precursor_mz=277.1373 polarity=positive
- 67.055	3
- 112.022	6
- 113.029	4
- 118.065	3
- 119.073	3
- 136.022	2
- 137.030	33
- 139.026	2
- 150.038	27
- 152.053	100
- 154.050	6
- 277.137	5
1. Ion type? [M+H]+
2. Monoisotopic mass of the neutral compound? 276.1296
3. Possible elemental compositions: C15H20N2OS (+1.4 ppm), C12H18F6 (-4.5 ppm), C7H16F4N6O (-7.8 ppm), C15H17FN2O2 (+9.5 ppm); 22 CHNOPSFCl formulas within 10 ppm
4. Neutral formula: C15H20N2OS
5. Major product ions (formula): 152.053 C8H10NS+; 150.038 C8H8NS+; 137.030 C7H7NS+; 113.029 C5H7NS+; 112.022 C5H6NS+
6. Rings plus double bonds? 7
7. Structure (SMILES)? Cc1csc(C(NC(=O)CC2C=CCC2)C2CC2)n1
8. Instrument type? Bruker timsTOF Pro 2
9. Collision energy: 20/40/60 eV combined
10. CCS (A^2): 164.1
